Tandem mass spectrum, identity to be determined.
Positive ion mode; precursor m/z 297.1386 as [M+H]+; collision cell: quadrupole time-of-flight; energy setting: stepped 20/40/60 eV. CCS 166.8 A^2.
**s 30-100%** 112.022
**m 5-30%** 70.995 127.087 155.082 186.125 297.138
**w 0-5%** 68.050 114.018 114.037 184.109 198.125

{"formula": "C13H20N4O2S", "groups": "imide, tertiary amine, urea, thiazole", "smiles": "Cc1ncc(CN(C)CCN2C(=O)NC(C)(C)C2=O)s1"}
